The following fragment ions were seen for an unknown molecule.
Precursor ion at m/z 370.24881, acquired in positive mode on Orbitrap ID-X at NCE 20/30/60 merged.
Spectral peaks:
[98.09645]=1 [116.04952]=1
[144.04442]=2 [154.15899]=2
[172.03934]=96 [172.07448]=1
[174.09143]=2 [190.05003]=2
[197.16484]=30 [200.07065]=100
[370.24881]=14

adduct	[M+H]+
formula	C22H31N3O2
smiles	CCCCN1CCC(CNC(=O)c2c3n(c4ccccc24)CCCO3)CC1
name	Piboserod
